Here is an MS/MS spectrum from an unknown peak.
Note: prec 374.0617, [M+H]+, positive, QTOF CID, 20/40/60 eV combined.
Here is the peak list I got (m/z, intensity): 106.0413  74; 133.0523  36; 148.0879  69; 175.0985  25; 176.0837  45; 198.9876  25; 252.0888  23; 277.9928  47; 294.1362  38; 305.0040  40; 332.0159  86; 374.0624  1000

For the [M+H]+ case the neutral comes to 374.0617 - 1.0073 = 373.0544 Da.
Allowing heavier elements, C16H16BrN5O fits at +1.6 ppm (RDBE 11).
Interpretation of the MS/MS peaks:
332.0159 C13H11BrN5O+, loss of propene (C3H6)
294.1362 C16H16N5O+, loss of hydrogen bromide (BrH)
106.0413 C5H4N3+, loss of C11H13BrN2O
Formula C16H16BrN5O - structure CCCn1cc(Nc2cc(Oc3ccccc3Br)ncn2)cn1.
Exact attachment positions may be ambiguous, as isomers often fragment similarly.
